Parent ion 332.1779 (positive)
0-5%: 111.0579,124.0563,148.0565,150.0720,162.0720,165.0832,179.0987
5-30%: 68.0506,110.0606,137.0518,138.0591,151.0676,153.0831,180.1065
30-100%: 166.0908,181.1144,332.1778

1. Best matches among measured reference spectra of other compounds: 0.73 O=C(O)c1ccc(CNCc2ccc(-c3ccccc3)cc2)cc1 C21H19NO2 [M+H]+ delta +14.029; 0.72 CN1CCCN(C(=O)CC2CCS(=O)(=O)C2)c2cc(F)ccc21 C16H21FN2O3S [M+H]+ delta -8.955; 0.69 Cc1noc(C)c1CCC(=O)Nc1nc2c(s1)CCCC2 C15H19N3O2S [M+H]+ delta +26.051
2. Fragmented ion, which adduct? [M+H]+
3. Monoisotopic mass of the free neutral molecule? 331.1696
4. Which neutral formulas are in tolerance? C15H23F2N3O3 (-0.4 ppm), C19H26NO2P (+1.5 ppm), C18H22FN3O2 (+3.1 ppm), C13H23ClFN7 (+5.7 ppm), C13H20F3N7 (-7.9 ppm); 36 CHNOPSFCl formulas within 10 ppm
5. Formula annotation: C18H22FN3O2
6. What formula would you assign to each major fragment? 181.1144 C10H14FN2+; 166.0908 C9H11FN2+; 137.0518 C7H6FN2+
7. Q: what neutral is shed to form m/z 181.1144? C8H9NO2
8. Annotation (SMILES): N1(C(=O)CCc2c(C)noc2C)CCCN(C)c2ccc(F)cc21
9. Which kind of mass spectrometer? Bruker timsTOF Pro 2
10. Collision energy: stepped 20/40/60 eV
